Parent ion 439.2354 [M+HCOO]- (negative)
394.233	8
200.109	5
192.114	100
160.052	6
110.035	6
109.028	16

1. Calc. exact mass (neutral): 394.2369
2. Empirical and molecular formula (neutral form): C23H30N4O2
3. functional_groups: amide, benzene ring, piperidine
4. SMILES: C1(COc2cncc(N3CCC(C(=O)NCc4ccccc4)CC3)n2)CCCC1
5. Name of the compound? N-benzyl-1-[6-(cyclopentylmethoxy)pyrazin-2-yl]piperidine-4-carboxamide
6. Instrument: Bruker timsTOF Pro 2
7. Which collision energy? 40 eV
8. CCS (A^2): 219.8
